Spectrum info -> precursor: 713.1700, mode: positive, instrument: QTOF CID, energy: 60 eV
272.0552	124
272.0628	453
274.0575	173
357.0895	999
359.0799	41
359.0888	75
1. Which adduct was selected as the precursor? [2M+H]+
2. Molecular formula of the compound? C15H18Cl2N4O2
3. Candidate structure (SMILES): c1cc(OCCN2CCCCC2c2nc(=O)[nH][nH]2)c(Cl)cc1Cl
